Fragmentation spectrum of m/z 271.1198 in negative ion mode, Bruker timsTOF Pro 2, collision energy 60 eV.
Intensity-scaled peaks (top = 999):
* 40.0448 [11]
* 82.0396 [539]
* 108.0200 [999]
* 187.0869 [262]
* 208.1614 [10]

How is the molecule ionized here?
[M-H]-
Molecule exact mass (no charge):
272.1273
Assigned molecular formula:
C14H16N4O2
Product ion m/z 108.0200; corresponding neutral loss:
C10H13NO
Note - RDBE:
9
2D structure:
n1[nH]c(NC(=O)CC(C)c2ccccc2)cc1C(N)=O
